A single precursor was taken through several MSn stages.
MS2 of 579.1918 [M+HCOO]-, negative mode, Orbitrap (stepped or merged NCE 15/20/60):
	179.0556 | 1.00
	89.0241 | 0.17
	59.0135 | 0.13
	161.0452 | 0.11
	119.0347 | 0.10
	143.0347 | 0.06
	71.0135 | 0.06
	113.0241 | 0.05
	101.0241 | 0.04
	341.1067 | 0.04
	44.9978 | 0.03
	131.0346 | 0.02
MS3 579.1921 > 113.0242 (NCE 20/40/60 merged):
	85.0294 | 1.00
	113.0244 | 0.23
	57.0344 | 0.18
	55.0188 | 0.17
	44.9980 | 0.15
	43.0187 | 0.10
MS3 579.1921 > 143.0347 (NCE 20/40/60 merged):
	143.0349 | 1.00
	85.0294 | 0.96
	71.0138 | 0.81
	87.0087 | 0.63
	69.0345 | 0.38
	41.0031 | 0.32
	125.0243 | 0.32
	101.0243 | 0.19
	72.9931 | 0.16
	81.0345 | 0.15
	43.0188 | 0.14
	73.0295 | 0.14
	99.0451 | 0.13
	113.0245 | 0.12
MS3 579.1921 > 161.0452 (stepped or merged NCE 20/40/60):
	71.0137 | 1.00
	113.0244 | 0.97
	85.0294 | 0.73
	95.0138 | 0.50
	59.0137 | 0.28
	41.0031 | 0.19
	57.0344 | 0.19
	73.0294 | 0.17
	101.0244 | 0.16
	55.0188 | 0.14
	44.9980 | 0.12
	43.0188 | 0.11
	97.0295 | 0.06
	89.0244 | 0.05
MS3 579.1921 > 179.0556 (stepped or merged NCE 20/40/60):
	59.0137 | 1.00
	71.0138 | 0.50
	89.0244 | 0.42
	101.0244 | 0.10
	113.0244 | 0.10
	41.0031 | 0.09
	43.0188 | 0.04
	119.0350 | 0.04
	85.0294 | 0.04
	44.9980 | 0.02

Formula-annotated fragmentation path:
C24H35O16- -(C19H30O13)-> C5H5O3-
C24H35O16- -(C18H28O12)-> C6H7O4-
C24H35O16- -(C18H26O11)-> C6H9O5-
C24H35O16- -(C18H24O10)-> C6H11O6-
FORMULA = C23H34O14
CLASS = Organic oxygen compounds > Organooxygen compounds > Carbohydrates and carbohydrate conjugates
SMILES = COc1cc(C=CCOC2OC(CO)C(O)C(O)C2O)cc(OC)c1OC1OC(CO)C(O)C(O)C1O
NAME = Isosyringinoside
